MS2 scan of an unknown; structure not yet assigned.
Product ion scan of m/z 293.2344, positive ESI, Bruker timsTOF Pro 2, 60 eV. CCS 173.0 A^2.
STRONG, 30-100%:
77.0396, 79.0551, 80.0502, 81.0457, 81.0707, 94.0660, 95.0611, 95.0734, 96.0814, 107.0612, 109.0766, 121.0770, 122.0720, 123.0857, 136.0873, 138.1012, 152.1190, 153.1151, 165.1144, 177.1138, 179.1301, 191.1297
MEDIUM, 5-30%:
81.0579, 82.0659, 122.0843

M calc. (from [M+H]+): 293.2344 - 1.0073 = 292.2271 Da
10 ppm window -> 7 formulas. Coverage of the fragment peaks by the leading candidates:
C16H28N4O +2.8 ppm, 91%
C14H33N2O2P -2.9 ppm, 29%
C15H32O5 +7.4 ppm, 19%
C9H25FN10 +8.1 ppm, 22%
Formula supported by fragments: C16H28N4O, +2.8 ppm, RDBE 5.
Fragment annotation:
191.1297 C10H15N4+, loss of C6H14O
165.1144 C8H13N4+, loss of C8H16O
136.0873 C7H10N3+, loss of C9H19NO
122.0720 C6H8N3+, loss of C10H21NO
107.0612 C6H7N2+, loss of C10H22N2O
81.0707 C6H9+, loss of C10H20N4O
79.0551 C6H7+, loss of C10H22N4O
Fragmentation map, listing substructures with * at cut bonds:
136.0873 *c1nnc(CC)c(CC)n1
In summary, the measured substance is CCc1nnc(N2CCCC(CO)(C(C)C)C2)nc1CC, of composition C16H28N4O.
